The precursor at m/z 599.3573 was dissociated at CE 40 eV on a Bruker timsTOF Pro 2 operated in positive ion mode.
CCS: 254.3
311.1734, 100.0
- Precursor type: [2M+Na]+
- Formula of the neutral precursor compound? C17H24N2O2
- Assigned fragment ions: 311.1734 C17H24N2NaO2+
